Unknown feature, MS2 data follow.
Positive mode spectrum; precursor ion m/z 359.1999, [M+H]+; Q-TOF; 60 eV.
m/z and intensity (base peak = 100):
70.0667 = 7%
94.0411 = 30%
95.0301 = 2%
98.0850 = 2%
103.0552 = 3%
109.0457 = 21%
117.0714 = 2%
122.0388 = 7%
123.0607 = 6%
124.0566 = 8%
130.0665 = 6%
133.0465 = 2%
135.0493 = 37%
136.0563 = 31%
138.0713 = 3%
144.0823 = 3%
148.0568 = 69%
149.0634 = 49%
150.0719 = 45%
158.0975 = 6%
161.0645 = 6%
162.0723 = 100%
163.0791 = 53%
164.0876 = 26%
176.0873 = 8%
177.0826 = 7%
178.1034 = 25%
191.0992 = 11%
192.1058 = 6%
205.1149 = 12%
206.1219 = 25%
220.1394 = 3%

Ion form [M+H]+; neutral M computed as 359.1999 - 1.0073 = 358.1926.
Within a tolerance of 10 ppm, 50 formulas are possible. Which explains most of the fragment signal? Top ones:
C15H24F2N6O2 -0.7 ppm, 99%
C16H28FN4O2P -2.1 ppm, 99%
C18H23FN6O +2.5 ppm, 99%
C15H27FN6OS -6.9 ppm, 100%
Both C18H23FN6O and C15H27FN6OS account for the product ions equally. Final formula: C18H23FN6O (+2.5 ppm, RDBE 10).
Major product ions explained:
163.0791 C10H10FN+, loss of C8H14N5O
162.0723 C10H9FN+, loss of C8H15N5O
150.0719 C9H9FN+, loss of C9H15N5O
149.0634 C9H8FN+, loss of C9H16N5O
148.0568 C9H7FN+, loss of C9H17N5O
136.0563 C8H7FN+, loss of C10H17N5O
135.0493 C8H6FN+, loss of C10H18N5O
Best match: c1c(F)ccc(N2CCN(C)CC2)c1C(C)NC(=O)c1nccnc1N [C18H23FN6O]
